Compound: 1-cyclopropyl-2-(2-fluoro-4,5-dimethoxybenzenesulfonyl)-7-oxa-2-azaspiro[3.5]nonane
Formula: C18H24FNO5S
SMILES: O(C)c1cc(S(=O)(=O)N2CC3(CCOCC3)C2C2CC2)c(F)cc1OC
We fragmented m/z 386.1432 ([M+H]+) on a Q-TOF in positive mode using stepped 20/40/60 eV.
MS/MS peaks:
Abundant: [155.0511 171.0461 219.0132 248.0393]
Less abundant: [77.0394 79.0551 97.0455 105.0706 112.0326 143.0512 151.1126 386.1436]
